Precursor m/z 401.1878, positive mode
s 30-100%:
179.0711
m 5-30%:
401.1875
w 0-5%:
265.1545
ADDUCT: [M+H]+
FORMULA: C22H25FN2O4
SMILES: COc1cc(C(=O)N2CCN(C(=O)Cc3ccc(F)cc3)CC2)cc(OC)c1C
INSTRUMENT: Bruker timsTOF Pro 2
COLLISION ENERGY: 20 eV
CCS: 196.8
